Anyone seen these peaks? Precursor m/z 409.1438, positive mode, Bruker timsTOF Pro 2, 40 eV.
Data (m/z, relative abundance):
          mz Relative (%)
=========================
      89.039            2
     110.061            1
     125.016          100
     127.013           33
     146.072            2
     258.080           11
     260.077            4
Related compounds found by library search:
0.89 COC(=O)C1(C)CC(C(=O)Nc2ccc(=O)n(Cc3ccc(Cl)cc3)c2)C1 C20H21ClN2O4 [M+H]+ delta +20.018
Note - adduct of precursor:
[M+H]+
Exact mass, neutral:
408.1353
What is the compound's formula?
C22H21ClN4O2
Connectivity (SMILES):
Cc1noc(C)c1CCC(=O)Nc1nc2ccccc2n1Cc1ccc(Cl)cc1
